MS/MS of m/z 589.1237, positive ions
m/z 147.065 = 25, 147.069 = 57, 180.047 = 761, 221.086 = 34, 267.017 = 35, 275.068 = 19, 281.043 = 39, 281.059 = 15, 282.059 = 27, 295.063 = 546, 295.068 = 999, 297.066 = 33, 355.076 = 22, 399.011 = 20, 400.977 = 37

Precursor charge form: [2M+H]+
Formula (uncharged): C12H11FN4O2S
What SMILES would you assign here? O=C(Nc1nnc(C)s1)c1cc(NC(C)=O)ccc1F
Instrument: Bruker timsTOF Pro 2
Energy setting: 40 eV
